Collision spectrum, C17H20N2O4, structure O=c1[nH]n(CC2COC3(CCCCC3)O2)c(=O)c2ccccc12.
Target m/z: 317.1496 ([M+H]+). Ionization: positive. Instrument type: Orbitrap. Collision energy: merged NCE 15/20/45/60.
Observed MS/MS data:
- TALL, 30-100%: 130.029	219.077 [C11H11N2O3+]
- MEDIUM, 5-30%: 72.081	148.039	155.107 [C9H15O2+]	163.050 [C8H7N2O2+]	175.050 [C9H7N2O2+]	317.148
- SHORT, 0-5%: 57.033 [C3H5O+]	58.065	81.070 [C6H9+]
